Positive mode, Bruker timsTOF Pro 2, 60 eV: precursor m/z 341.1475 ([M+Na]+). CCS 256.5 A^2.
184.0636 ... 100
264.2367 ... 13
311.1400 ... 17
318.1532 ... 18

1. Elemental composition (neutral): C17H22N2O4
2. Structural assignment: CCC(O)CC(=O)NC(Cc1c[nH]c2ccccc12)C(=O)OC
3. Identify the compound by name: methyl (2R)-2-(3-hydroxypentanamido)-3-(1H-indol-3-yl)propanoate
